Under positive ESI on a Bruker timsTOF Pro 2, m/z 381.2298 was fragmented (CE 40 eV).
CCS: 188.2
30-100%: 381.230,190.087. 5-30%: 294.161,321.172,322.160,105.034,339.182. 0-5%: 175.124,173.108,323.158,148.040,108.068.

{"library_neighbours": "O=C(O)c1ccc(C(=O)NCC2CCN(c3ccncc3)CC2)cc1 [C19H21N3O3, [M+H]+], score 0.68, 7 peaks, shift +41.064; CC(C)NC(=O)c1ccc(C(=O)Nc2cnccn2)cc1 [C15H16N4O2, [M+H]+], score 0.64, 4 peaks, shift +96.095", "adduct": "[M+H]+", "formula": "C22H28N4O2", "precursor_ion": "C22H29N4O2+", "smiles": "CC(C)NC(=O)c1ccc(C(=O)NCC2CCN(c3ccncc3)CC2)cc1"}
